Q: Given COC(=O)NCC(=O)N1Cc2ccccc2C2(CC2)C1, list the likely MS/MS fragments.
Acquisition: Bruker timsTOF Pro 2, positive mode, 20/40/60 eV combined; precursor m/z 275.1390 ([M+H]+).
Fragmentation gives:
major, >30%: 128.063 143.086 160.113
moderate, 5-30%: 88.040 115.055 127.055 130.066 141.070 158.097 243.113 275.140
minor, <5%: 143.073
